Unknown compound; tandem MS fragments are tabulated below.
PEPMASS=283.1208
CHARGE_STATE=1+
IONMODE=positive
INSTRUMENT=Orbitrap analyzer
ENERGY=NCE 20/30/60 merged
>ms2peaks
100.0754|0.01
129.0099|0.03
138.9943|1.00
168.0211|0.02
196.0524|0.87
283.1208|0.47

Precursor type [M+H]+; M(neutral) = 283.1208 - 1.0073 = 282.1135 Da.
Formula: C14H19ClN2O2, +0.1 ppm, RDBE 6 (one of 12 candidates at 5 ppm).
Taking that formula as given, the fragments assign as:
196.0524 C10H11ClNO+, loss of morpholine (C4H9NO)
138.9943 C7H4ClO+, loss of C7H16N2O
Each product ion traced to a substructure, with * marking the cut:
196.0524 *CCCNC(=O)c1ccc(Cl)cc1
138.9943 *C(=O)c1ccc(Cl)cc1
Identity: Eprobemide, C14H19ClN2O2, structure O=C(NCCCN1CCOCC1)c1ccc(Cl)cc1.
